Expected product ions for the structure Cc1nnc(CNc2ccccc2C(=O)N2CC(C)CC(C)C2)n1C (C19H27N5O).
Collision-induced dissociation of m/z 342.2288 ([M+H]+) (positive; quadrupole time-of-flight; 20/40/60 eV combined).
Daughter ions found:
strong [above 30% of base peak] at m/z 132.0455 229.1097 342.2297.
medium [5-30%] at m/z 77.0402 98.0724 126.1289 134.0612 245.1659.
weak [below 5%] at m/z 104.0508 105.0345 110.0725 112.1134 201.1137 324.2195.
Collision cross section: 187.0
